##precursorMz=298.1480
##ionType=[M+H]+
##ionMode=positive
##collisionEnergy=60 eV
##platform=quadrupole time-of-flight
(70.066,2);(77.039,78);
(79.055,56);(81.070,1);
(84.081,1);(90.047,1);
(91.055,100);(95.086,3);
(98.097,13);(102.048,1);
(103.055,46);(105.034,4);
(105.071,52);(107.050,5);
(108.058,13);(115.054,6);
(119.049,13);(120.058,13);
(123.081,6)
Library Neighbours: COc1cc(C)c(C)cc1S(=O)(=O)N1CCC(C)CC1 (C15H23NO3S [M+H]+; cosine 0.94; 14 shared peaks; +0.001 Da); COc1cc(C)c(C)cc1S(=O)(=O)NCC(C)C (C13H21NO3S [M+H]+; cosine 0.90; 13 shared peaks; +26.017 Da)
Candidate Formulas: C15H23NO3S (+2.9 ppm), C13H25F2NS2 (+3.6 ppm), C11H23NO8 (-5.5 ppm); 19 CHNOPSFCl formulas within 10 ppm
Formula: C15H23NO3S
Smiles: COc1cc(C)c(C)cc1S(=O)(=O)N1CCCCCC1
